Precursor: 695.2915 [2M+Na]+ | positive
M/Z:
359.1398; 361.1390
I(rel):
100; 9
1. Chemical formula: C17H24N2O3S
2. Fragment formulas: 359.1398 C17H24N2NaO3S+
3. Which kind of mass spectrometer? Bruker timsTOF Pro 2
4. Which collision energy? 60 eV
5. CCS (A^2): 272.5
